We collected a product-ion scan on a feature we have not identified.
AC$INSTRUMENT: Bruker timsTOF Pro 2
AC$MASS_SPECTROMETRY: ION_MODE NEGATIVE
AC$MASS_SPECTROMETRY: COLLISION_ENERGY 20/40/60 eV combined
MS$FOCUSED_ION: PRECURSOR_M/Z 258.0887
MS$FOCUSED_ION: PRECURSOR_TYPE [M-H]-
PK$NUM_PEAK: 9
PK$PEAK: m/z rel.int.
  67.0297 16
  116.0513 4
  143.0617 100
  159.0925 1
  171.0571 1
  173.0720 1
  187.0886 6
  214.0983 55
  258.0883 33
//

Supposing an [M-H]- ion, M works out to 258.0887 + 1.0073 = 259.0960 Da.
10 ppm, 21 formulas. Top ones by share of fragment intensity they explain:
C13H13N3O3 +1.1 ppm, 100%
C6H19ClN5O2P -2.0 ppm, 92%
C7H14N7O2P +5.1 ppm, 99%
C8H13F4N3O2 +6.1 ppm, 97%
Fragment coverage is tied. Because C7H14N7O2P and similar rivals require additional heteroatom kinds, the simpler C13H13N3O3 is chosen (+1.1 ppm; RDBE 9).
MS2 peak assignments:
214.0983 C12H12N3O-, loss of carbon dioxide (CO2)
143.0617 C9H7N2-, loss of C4H5NO3
116.0513 C8H6N-, loss of C5H6N2O3
67.0297 C3H3N2-, loss of C10H9NO3
Fragment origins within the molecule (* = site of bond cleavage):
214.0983 *C(C)NC(=O)c1cccc(-n2cccn2)c1
143.0617 *c1cccc(-n2cccn2)c1
67.0297 *n1cccn1
ID: CC(NC(=O)c1cccc(-n2cccn2)c1)C(=O)O  FORMULA: C13H13N3O3
